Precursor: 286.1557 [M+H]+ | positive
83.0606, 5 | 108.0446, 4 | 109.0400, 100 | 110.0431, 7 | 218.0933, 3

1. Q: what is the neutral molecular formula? C16H19N3O2
2. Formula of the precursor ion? C16H20N3O2+
3. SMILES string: Cn1cc(C(=O)Nc2ccc(OC3CCCC3)cc2)cn1
4. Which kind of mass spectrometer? Bruker timsTOF Pro 2
5. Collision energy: 40 eV
6. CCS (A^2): 174.9
